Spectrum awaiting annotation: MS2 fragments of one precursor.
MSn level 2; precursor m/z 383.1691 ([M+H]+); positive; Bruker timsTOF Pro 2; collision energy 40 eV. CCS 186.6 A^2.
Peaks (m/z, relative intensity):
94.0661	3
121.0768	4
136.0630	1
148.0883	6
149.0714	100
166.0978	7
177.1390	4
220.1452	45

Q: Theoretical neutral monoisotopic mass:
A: 382.1617
Q: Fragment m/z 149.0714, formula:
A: C8H9N2O+
Q: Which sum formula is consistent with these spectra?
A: C18H21F3N4O2
Q: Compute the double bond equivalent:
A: 9
Q: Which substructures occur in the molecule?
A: amide; aniline nitrogen; pyridine; trifluoromethyl
Q: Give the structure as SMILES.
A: CN(C)c1ccc(C(=O)NC(C)(C)COc2ccc(C(F)(F)F)cn2)cn1
